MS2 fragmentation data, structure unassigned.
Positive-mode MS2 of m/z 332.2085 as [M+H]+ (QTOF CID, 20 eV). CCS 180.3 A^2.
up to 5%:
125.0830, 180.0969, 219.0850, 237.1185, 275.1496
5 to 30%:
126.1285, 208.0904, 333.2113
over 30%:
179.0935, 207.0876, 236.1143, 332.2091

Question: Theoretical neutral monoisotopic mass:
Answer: 331.2008
Question: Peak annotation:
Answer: 236.1143 C10H14N5O2+, 207.0876 C9H11N4O2+, 179.0935 C8H11N4O+, 126.1285 C8H16N+
Question: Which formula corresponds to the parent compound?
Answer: C17H25N5O2
Question: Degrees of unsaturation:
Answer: 8
Question: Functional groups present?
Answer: amide; lactam
Question: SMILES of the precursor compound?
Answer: CC1CCC(N2CC(C(=O)Nc3nncn3C3CC3)CC2=O)CC1
